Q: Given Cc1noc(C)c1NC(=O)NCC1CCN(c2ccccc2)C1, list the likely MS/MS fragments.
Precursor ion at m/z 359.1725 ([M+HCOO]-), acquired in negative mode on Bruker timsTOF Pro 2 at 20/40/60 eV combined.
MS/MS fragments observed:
<peaks>
(70.030, 4%) (C3H4NO-)
(111.056, 9%) (C5H7N2O-)
(257.117, 5%)
(272.141, 100%) (C15H18N3O2-)
(298.144, 6%)
(313.168, 70%) (C17H21N4O2-)
</peaks>
Ion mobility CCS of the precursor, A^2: 192.3
